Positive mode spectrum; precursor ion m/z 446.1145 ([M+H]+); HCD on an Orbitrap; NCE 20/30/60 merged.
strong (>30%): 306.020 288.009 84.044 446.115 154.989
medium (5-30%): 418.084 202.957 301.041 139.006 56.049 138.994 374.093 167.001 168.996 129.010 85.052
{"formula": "C18H24ClN3O6S", "smiles": "CCOC(=O)N1CCN(C(=O)c2ccc(Cl)c(S(=O)(=O)N3CCOCC3)c2)CC1"}
